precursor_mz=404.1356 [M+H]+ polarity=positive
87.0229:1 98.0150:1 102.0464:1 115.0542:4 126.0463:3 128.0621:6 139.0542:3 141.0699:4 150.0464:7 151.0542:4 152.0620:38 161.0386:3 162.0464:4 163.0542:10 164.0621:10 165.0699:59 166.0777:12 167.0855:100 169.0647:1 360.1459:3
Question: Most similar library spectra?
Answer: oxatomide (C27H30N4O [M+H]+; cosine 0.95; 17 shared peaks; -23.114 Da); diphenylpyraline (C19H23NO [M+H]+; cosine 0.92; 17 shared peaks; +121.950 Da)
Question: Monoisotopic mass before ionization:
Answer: 403.1281
Question: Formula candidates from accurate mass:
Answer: C21H17N5O4 (+0.7 ppm), C17H22FNO9 (+1.2 ppm), C14H27Cl2N3O6 (+1.6 ppm); 73 CHNOPSFCl formulas within 5 ppm
Question: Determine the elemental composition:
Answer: C21H17N5O4
Question: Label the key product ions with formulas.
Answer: 167.0855 C13H11+; 166.0777 C13H10+; 165.0699 C13H9+; 164.0621 C13H8+; 163.0542 C13H7+
Question: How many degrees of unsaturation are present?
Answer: 16
Question: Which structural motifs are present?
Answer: carboxylic acid; carbamate; benzene ring; imidazole; pyrimidine
Question: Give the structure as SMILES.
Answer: O=C(O)Cn1cnc2c(NC(=O)OC(c3ccccc3)c3ccccc3)ncnc21
Question: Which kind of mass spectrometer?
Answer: Orbitrap ID-X, MSn scans merged into one pseudo-MS2
Question: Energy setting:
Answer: NCE 15/20/40/60 merged
